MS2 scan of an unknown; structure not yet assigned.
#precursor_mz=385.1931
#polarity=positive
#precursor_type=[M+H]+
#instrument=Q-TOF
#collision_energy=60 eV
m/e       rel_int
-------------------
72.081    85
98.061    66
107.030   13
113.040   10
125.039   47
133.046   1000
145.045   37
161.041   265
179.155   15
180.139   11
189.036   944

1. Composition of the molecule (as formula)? C22H25FN2O3
2. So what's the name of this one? 2-{1-[3-(4-fluorophenyl)furan-2-carbonyl]piperidin-4-yl}-1-(pyrrolidin-1-yl)ethan-1-one
3. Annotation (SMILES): O=C(CC1CCN(C(=O)c2occc2-c2ccc(F)cc2)CC1)N1CCCC1
